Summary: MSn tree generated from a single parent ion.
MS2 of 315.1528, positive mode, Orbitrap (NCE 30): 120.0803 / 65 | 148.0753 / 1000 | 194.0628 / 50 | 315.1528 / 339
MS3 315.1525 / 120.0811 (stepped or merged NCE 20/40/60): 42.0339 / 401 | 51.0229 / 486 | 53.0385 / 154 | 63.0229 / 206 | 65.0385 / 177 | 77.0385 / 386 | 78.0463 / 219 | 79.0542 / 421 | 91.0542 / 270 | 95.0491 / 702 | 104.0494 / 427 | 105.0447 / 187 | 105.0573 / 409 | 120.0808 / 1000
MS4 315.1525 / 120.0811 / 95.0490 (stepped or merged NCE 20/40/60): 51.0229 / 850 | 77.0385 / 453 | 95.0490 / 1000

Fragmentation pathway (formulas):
C18H23N2OS+, minus C10H13NOS gives C8H10N+
{"adduct": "[M+H]+", "formula": "C18H22N2OS", "smiles": "CN(C)c1cccc(C(=O)N2CCC(c3ccsc3)CC2)c1"}
